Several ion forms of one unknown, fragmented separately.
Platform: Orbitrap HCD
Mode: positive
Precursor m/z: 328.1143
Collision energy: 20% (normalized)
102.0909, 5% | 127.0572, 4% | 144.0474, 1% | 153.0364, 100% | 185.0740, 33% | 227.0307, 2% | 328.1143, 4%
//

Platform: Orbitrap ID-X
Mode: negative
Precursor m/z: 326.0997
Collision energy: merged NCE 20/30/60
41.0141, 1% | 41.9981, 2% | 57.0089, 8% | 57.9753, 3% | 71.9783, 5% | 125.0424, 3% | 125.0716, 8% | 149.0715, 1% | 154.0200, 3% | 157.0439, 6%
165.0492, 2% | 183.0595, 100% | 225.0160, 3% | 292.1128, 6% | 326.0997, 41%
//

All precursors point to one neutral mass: 327.1070 from 328.1143 as [M+H]+, 327.1070 from 326.0997 as [M-H]-.
Formula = C14H21N3O2S2
Fragments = from the [M-H]- precursor, 225.0160 C9H9N2OS2-; 183.0595 C8H11N2OS-; 157.0439 C6H9N2OS-; 71.9783 CN2S-; 57.0089 CHN2O-
Smiles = CCc1c(C(=O)NNC(=S)NCC2CCCO2)csc1C
